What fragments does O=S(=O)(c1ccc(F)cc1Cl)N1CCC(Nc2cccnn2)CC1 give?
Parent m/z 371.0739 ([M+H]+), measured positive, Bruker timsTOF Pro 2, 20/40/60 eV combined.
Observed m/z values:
```text
{371.0744, 100} "C15H17ClFN4O2S+"
{276.0267, 13} "C11H12ClFNO2S+"
{221.9797, 10} "C7H6ClFNO2S+"
{192.9530, 42} "C6H3ClFO2S+"
{156.9972, 8}
{144.9858, 15}
{128.9908, 24} "C6H3ClF+"
{116.9909, 4}
{108.9845, 3} "C6H2Cl+"
{96.0563, 9}
```
Ion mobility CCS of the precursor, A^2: 176.5
